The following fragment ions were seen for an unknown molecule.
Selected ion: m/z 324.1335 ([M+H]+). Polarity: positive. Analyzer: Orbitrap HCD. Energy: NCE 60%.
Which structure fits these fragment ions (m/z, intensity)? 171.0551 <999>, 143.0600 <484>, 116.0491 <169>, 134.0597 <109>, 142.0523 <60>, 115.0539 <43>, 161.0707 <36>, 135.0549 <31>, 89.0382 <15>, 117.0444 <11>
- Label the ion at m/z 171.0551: C10H7N2O+
- To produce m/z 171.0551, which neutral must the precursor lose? C8H11NO2
- Neutral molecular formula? C18H17N3O3
- Which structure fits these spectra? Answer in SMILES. COc1ccc(NC(=O)c2ccc(-n3cccn3)cc2)c(OC)c1
